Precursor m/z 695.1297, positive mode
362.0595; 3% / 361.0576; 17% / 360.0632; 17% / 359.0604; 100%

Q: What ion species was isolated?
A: [2M+Na]+
Q: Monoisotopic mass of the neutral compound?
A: 336.0699
Q: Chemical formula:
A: C16H17ClN2O2S
Q: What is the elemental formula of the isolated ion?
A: C32H34Cl2N4NaO4S2+
Q: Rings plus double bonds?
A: 9
Q: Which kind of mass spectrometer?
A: Bruker timsTOF Pro 2
Q: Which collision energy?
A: 20 eV
Q: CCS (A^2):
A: 268.1
